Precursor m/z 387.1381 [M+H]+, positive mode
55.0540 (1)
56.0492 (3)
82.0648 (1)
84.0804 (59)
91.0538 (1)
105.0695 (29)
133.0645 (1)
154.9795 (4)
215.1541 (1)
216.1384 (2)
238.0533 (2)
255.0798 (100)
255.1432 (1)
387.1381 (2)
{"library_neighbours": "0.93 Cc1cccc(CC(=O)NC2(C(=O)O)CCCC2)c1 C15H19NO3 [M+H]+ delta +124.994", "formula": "C20H22N2O4S", "precursor_ion": "C20H23N2O4S+", "rdbe": "11", "smiles": "O=C(CCc1ccccc1)N1CCC(NC(=O)c2ccc(C(=O)O)s2)CC1", "instrument": "Orbitrap ID-X", "collision_energy": "NCE 30%"}
